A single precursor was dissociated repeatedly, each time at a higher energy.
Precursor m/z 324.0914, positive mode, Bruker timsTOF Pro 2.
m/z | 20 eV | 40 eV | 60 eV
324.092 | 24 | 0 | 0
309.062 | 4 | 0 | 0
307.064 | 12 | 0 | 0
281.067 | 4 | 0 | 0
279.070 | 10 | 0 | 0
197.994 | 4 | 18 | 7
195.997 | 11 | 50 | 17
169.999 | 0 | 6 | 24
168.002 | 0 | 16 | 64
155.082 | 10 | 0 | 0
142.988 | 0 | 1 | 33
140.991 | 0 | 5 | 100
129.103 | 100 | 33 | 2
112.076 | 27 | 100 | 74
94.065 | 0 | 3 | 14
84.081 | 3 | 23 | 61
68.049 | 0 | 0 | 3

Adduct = [M+H]+
Fragments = 307.064 C15H13ClFN2O2+, 279.070 C14H13ClFN2O+, 195.997 C9H4ClFNO+, 168.002 C8H4ClFN+, 129.103 C6H13N2O+, 112.076 C6H10NO+, 94.065 C6H8N+, 84.081 C5H10N+
Formula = C15H15ClFN3O2
Smiles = c1(Cl)c(C(=O)N2CCC(C(N)=O)CC2)[nH]c2ccc(F)cc12
